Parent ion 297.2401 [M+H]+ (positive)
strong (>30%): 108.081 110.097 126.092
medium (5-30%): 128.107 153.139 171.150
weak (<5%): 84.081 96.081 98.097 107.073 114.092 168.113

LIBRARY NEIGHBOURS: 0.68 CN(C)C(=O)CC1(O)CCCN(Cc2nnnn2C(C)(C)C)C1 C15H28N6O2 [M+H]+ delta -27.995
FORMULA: C14H28N6O
GROUPS: alcohol; tertiary amine; piperidine
NAME: 1-[(1-tert-butyl-1H-1,2,3,4-tetrazol-5-yl)methyl]-3-[(dimethylamino)methyl]piperidin-3-ol
SMILES: CN(C)CC1(O)CCCN(Cc2nnnn2C(C)(C)C)C1
INSTRUMENT: Bruker timsTOF Pro 2
COLLISION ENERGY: 40 eV
CCS: 171.1
